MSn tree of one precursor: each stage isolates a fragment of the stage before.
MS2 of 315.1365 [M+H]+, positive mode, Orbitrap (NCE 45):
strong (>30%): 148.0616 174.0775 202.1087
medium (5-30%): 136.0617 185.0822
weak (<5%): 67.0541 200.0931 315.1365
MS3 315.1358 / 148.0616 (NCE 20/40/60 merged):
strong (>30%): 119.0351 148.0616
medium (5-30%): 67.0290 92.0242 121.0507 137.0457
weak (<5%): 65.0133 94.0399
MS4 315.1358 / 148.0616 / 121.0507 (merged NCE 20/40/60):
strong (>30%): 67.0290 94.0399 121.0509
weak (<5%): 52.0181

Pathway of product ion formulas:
C15H16FN6O+, minus C9H10FNO gives C6H6N5+, minus CHN gives C5H5N4+
Molecular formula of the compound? C15H15FN6O
Identify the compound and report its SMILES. Fc1ccc(OCC2CCN(c3ncnc4nc[nH]c34)C2)nc1
